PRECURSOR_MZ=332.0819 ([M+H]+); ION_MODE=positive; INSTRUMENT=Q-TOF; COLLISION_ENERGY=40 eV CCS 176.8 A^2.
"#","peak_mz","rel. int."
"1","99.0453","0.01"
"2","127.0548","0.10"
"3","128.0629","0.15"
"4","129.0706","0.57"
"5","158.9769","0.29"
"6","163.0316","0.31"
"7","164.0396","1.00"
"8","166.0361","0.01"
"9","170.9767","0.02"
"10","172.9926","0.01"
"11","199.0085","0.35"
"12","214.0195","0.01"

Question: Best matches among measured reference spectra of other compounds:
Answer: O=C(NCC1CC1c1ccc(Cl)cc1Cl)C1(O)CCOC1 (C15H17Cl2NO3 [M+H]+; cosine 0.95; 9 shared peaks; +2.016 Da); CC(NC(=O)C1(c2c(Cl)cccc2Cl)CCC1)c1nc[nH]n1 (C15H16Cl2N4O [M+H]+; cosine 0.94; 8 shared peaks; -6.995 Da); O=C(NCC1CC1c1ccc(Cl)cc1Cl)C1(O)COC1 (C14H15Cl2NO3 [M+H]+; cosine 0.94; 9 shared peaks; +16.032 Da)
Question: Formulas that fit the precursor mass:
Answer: C22H9N3O (+0.2 ppm), C15H19Cl2NO3 (+1.3 ppm), C19H10FN3O2 (-3.3 ppm), C11H14F5N3OS (-9.5 ppm), C10H15ClN7O2P (+9.9 ppm); 79 CHNOPSFCl formulas within 10 ppm
Question: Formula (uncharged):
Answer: C15H19Cl2NO3
Question: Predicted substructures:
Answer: amide, alcohol, benzene ring, aryl chloride
Question: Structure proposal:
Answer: CC(C)(O)C(O)C(=O)NCC1CC1c1ccc(Cl)cc1Cl
